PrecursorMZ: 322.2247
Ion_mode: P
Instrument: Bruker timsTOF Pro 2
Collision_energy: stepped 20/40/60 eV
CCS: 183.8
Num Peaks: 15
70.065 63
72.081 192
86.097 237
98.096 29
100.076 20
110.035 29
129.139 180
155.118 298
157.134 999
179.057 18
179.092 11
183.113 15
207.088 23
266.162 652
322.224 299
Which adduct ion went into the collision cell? [M+H]+
Neutral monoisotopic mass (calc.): 321.2165
Which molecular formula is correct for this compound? C16H27N5O2
Fragment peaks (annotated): 266.162 C12H20N5O2+, 157.134 C8H17N2O+, 155.118 C8H15N2O+
Predicted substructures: lactam; urea; pyrazole
SMILES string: CCCN1CCCN(C(=O)Nc2cnn(C(C)(C)C)c2)CC1=O
